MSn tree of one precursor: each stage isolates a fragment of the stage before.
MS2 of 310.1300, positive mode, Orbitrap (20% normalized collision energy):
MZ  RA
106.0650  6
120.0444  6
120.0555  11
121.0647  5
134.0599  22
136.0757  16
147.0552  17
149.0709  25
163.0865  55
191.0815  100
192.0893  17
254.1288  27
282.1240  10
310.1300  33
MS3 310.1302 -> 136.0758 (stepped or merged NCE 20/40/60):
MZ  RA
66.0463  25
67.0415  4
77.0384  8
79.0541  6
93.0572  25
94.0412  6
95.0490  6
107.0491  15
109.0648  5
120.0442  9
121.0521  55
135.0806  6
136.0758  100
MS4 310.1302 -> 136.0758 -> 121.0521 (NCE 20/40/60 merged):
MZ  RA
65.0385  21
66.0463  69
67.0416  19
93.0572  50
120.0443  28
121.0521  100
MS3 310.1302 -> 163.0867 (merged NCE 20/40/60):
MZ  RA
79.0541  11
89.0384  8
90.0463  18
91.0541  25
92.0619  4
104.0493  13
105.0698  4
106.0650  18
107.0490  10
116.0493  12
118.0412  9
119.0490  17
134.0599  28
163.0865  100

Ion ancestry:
C16H16N5O2+ -(C8H6N4O)-> C8H10NO+ -(CH3)-> C7H7NO+
C16H16N5O2+ -(C7H5N3O)-> C9H11N2O+
Q: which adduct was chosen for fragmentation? [M+H]+
So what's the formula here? C16H15N5O2
Candidate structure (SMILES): COc1ccccc1C=NNC(=O)Cn1nc2ccccc2n1
